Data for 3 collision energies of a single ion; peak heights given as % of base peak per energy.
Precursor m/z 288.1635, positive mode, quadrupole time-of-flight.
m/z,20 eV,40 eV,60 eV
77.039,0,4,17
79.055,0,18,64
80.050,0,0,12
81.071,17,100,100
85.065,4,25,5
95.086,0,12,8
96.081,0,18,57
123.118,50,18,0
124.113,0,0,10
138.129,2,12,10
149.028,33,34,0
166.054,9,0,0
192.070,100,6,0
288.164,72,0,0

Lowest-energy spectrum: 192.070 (C7H14NO3S+) on top. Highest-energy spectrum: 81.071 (C6H9+) on top.
adduct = [M+H]+
fragments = 192.070 C7H14NO3S+; 149.028 C5H9O3S+; 138.129 C9H16N+; 124.113 C8H14N+; 123.118 C9H15+; 96.081 C6H10N+; 95.086 C7H11+; 85.065 C5H9O+
formula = C14H25NO3S
smiles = C1CCC(CS(=O)(=O)N2C(C)CC3CCCCC32)O1
